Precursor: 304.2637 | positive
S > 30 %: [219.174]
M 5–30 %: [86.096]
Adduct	[M+H]+
Formula	C20H33NO
Precursor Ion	C20H34NO+
Fragments	219.174 C15H23O+, 86.096 C5H12N+
Smiles	CC(C)(C)c1cc(CN2CCCCC2)cc(C(C)(C)C)c1O
Instrument	Orbitrap ID-X
Collision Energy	30% (normalized)
